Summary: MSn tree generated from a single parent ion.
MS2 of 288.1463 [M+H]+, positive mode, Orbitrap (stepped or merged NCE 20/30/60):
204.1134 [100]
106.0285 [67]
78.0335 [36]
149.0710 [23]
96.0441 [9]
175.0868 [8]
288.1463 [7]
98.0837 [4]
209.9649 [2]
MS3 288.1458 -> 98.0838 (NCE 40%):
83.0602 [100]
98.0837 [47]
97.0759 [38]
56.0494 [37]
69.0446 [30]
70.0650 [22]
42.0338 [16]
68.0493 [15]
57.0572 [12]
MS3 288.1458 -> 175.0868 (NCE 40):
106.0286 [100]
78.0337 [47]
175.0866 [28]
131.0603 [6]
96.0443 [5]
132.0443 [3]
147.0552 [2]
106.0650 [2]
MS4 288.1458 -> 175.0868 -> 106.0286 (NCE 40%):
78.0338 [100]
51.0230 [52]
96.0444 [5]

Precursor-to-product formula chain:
C14H18N5O2+ -(C9H8N3O2)-> C5H10N2+
C14H18N5O2+ -(C4H7N3O)-> C10H11N2O+ -(C4H7N)-> C6H4NO+
FORMULA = C14H17N5O2
NAME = 1-[(5-methyl-1,2,4-oxadiazol-3-yl)methyl]-4-(pyridine-3-carbonyl)piperazine
SMILES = Cc1nc(CN2CCN(C(=O)c3cccnc3)CC2)no1
